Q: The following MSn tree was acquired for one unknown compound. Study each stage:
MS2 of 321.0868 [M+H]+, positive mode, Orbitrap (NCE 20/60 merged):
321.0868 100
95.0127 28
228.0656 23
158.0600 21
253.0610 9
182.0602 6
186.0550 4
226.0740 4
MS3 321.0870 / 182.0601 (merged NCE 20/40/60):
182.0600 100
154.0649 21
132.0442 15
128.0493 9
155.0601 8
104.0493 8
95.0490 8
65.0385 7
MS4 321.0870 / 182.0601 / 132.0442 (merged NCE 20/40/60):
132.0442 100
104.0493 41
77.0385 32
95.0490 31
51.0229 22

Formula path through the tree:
C18H13N2O4+, minus C6H5NO3 gives C12H8NO+, minus C4H2 gives C8H6NO+
FORMULA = C18H12N2O4
NAME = N-[4-(1,3-benzoxazol-2-yl)-3-hydroxyphenyl]-2-furamide
SMILES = O=C(Nc1ccc(-c2nc3ccccc3o2)c(O)c1)c1ccco1
